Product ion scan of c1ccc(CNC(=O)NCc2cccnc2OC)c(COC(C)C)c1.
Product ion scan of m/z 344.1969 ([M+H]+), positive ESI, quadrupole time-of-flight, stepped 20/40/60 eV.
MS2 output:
<mz>77.039</mz><i>7</i> C6H5+,
<mz>91.054</mz><i>13</i> C7H7+,
<mz>92.050</mz><i>25</i> C6H6N+,
<mz>93.070</mz><i>24</i> C7H9+,
<mz>94.068</mz><i>7</i>,
<mz>120.081</mz><i>100</i> C8H10N+,
<mz>121.065</mz><i>3</i> C8H9O+,
<mz>122.061</mz><i>23</i> C7H8NO+,
<mz>139.087</mz><i>2</i> C7H11N2O+,
<mz>146.060</mz><i>3</i> C9H8NO+,
<mz>164.071</mz><i>2</i> C9H10NO2+,
<mz>165.067</mz><i>2</i> C8H9N2O2+,
<mz>180.139</mz><i>2</i> C11H18NO+,
<mz>284.140</mz><i>37</i> C16H18N3O2+
CCS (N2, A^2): 178.9
